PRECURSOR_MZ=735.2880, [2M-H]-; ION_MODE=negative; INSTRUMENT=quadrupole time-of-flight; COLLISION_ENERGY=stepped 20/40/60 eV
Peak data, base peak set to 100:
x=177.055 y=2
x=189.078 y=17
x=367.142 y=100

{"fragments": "189.078 C9H9N4O-", "formula": "C19H20N4O4", "smiles": "COc1cccc(C(CC(=O)O)NC(=O)c2cnc3cc(C)nn3c2C)c1"}
